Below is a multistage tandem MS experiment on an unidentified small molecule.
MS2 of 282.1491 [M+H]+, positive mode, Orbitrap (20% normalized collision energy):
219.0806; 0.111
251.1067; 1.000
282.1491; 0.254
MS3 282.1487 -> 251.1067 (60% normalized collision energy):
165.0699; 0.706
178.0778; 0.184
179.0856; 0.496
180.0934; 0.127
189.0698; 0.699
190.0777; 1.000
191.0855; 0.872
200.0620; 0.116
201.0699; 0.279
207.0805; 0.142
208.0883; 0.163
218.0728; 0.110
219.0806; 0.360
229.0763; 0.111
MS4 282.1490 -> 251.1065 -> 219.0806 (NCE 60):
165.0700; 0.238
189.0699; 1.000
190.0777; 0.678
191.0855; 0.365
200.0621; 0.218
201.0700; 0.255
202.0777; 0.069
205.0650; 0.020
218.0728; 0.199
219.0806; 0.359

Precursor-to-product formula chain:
C18H20NO2+ -(CH5N)-> C17H15O2+ -(CH4O)-> C16H11O+
Formula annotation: C18H19NO2
Enter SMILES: COc1cc2c3c(c1O)-c1ccccc1CC3N(C)CC2
What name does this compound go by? (-)-Lirinidine
Reported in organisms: Liriodendron tulipifera, Annona purpurea, Nelumbo nucifera and 1 more
